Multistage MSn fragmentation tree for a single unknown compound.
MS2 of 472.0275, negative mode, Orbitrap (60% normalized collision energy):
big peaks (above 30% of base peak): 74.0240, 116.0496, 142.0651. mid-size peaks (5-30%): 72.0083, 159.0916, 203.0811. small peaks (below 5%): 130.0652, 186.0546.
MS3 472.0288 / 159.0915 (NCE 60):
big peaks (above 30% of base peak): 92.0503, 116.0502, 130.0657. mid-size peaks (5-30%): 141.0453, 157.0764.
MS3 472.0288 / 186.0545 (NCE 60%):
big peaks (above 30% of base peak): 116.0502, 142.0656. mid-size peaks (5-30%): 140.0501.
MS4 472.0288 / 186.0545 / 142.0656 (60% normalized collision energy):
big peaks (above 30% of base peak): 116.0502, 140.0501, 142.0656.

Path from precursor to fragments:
C22H16Cl2N3O3S-, minus C12H5Cl2NO3S gives C10H11N2-
- In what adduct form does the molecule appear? [M-H]-
- Best-fit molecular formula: C22H17Cl2N3O3S
- Candidate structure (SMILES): O=C(Cc1csc(-c2c(Cl)cccc2Cl)n1)NC(Cc1c[nH]c2ccccc12)C(=O)O
